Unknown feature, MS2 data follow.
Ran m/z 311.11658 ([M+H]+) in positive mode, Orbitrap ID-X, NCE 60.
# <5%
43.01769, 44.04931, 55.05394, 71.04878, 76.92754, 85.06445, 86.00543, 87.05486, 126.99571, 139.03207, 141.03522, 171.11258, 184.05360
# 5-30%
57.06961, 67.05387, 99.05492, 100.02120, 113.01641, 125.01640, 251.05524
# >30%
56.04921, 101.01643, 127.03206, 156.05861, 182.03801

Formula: C13H18N4O3S
Smiles: O=C(NC1CCOCC1)N1CCN(c2nccs2)C(=O)C1
